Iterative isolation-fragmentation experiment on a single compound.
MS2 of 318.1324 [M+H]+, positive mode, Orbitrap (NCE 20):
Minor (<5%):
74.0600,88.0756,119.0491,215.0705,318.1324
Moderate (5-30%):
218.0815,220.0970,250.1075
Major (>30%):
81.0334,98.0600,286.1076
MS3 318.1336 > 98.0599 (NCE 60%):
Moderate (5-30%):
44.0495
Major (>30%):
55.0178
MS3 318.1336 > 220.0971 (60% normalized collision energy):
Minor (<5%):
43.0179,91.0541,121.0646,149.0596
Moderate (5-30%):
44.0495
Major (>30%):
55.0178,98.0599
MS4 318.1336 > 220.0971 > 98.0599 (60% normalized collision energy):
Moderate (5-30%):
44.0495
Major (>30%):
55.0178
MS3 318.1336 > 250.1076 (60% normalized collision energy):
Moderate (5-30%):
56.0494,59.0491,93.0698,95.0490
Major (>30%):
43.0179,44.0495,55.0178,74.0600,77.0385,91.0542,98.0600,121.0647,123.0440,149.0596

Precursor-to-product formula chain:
C17H20NO5+ -(C12H12O4)-> C5H8NO+
C17H20NO5+ -(C5H6O2)-> C12H14NO3+ -(C7H6O2)-> C5H8NO+
C17H20NO5+ -(C4H4O)-> C13H16NO4+
- What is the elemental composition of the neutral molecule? C17H19NO5
- Propose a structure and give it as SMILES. COCCN(Cc1ccoc1)C(=O)C1COc2ccccc2O1
